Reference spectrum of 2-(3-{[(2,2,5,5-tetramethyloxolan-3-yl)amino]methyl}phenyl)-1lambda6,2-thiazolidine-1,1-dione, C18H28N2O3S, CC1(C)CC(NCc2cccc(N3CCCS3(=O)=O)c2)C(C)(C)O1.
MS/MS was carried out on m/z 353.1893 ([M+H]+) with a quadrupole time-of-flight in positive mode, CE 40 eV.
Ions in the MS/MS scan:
(91.055, 3.7) "C7H7+", (118.065, 10.2) "C8H8N+", (210.059, 100.0) "C10H12NO2S+", (279.116, 7.8) "C14H19N2O2S+".
